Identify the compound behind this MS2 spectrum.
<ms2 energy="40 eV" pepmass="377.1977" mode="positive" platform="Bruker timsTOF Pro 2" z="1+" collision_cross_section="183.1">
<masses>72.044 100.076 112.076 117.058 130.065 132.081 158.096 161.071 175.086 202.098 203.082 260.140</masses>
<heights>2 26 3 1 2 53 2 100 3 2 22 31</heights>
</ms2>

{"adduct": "[M+H]+", "formula": "C22H24N4O2", "smiles": "c12ccccc1n(CCCNC(=O)CCc1c(C)[nH]c(=O)c(C#N)c1C)cc2", "name": "3-(5-cyano-2,4-dimethyl-6-oxo-1,6-dihydropyridin-3-yl)-N-[3-(1H-indol-1-yl)propyl]propanamide"}
